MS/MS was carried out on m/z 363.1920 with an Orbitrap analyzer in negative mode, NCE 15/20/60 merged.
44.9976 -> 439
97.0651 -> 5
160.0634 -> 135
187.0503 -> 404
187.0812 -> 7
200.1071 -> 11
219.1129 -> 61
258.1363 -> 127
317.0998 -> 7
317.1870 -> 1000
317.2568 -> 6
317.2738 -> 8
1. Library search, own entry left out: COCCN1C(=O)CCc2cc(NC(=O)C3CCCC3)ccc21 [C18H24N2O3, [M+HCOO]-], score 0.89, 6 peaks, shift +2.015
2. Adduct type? [M+HCOO]-
3. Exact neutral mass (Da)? 318.1943
4. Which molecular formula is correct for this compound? C18H26N2O3
5. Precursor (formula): C19H27N2O5-
6. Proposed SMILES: C(=O)(CC(C)(C)C)Nc1ccc2c(c1)CCC(=O)N2CCOC
7. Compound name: N-[1-(2-METHOXYETHYL)-2-OXO-1,2,3,4-TETRAHYDROQUINOLIN-6-YL]-3,3-DIMETHYLBUTANAMIDE
